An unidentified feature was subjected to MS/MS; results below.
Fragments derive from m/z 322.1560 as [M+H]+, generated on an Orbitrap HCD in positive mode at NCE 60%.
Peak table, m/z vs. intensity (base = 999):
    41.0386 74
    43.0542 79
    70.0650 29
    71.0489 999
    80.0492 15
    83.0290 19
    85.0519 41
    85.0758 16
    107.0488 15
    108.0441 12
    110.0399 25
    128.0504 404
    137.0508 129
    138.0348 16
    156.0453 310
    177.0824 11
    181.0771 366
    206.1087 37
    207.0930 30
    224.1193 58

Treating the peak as [M+H]+ leaves a neutral of 322.1560 - 1.0073 = 321.1487 Da.
Of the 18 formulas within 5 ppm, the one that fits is C16H20FN3O3 (-0.5 ppm, RDBE 8).
Interpretation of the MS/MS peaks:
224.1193 C11H15FN3O+, loss of C5H6O2
181.0771 C9H10FN2O+, loss of C7H11NO2
137.0508 C7H6FN2+, loss of C9H15NO3
85.0519 C4H7NO+, loss of C12H14FN2O2
71.0489 C4H7O+, loss of C12H14FN3O2
43.0542 C3H7+, loss of C13H14FN3O3
41.0386 C3H5+, loss of C13H16FN3O3
Spectrum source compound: Cc1cnc(C(=O)N2CCN(C(=O)C3CCCO3)CC2)c(F)c1, C16H20FN3O3.
